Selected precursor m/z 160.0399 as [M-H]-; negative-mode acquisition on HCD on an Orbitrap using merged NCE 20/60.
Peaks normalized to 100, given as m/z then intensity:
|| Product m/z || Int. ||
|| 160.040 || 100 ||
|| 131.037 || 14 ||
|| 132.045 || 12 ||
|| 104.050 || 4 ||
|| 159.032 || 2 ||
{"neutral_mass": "161.0477", "formula": "C9H7NO2", "precursor_ion": "C9H6NO2-", "fragments": "132.045 C8H6NO-", "class": "Organoheterocyclic compounds > Quinolines and derivatives", "groups": "phenol, benzene ring, pyridine", "smiles": "Oc1cnc2c(O)cccc2c1", "name": "Jineol"}
